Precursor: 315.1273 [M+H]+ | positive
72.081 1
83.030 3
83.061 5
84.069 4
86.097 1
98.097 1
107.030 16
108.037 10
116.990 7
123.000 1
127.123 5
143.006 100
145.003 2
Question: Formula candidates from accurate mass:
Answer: C15H20ClFN2O2 (+0.9 ppm), C13H19FN4O2S (-4.0 ppm), C13H25ClFO3P (-4.3 ppm), C13H16F6N2 (-5.6 ppm), C12H26O5S2 (-6.8 ppm); 44 CHNOPSFCl formulas within 10 ppm
Question: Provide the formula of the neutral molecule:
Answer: C15H20ClFN2O2
Question: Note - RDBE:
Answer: 6
Question: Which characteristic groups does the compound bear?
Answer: carboxylic acid; tertiary amine; benzene ring; piperazine; aryl fluoride; aryl chloride
Question: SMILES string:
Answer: CCC(C(=O)O)N1CCN(Cc2ccc(F)cc2Cl)CC1
Question: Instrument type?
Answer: Bruker timsTOF Pro 2
Question: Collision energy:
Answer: 60 eV
Question: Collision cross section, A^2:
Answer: 171.1
